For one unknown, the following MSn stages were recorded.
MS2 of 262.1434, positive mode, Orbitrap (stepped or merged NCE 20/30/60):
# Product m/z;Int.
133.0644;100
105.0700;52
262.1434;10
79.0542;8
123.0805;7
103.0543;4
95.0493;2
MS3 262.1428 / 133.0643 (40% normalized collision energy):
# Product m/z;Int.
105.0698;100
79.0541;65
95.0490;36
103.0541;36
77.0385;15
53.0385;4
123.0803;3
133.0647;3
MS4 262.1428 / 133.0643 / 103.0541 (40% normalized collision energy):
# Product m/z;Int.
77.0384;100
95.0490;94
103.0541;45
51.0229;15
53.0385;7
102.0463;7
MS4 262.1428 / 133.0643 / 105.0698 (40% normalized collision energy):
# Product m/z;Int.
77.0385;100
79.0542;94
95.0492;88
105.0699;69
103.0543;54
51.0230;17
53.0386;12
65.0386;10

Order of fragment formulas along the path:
C15H20NO3+, minus C6H11NO2 gives C9H9O+, minus CH2O gives C8H7+
C15H20NO3+, minus C6H11NO2 gives C9H9O+, minus CO gives C8H9+
ADDUCT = [M+H]+
FORMULA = C15H19NO3
SMILES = Cc1cccc(C)c1C(=O)N1CCCC(C(=O)O)C1
